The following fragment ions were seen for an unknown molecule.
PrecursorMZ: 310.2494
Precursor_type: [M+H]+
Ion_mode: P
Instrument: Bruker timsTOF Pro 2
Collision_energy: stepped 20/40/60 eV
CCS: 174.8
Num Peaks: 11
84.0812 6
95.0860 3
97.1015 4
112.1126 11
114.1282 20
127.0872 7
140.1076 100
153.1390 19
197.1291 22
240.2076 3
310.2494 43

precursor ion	C17H32N3O2+
fragments	197.1291 C10H17N2O2+, 153.1390 C9H17N2+, 140.1076 C8H14NO+, 127.0872 C6H11N2O+, 114.1282 C7H16N+, 112.1126 C7H14N+, 97.1015 C7H13+, 84.0812 C5H10N+
formula	C17H31N3O2
groups	amide, urea, piperidine, long alkyl chain
smiles	CC(C)C(=O)N1CCC(NC(=O)N2CCCCCCC2)CC1
